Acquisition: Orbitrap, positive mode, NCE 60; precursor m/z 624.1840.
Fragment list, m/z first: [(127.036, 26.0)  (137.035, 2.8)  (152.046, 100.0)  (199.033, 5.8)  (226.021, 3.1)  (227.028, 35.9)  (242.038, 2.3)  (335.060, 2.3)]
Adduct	[M+H]+
Neutral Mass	623.1762
Formula	C29H27F2N7O5S
Class	N-phenylureas
Smiles	CONC(=O)Nc1ccc(-c2sc3c(c2CN(C)C)c(=O)n(-c2ccc(OC)nn2)c(=O)n3Cc2c(F)cccc2F)cc1
Name	Relugolix
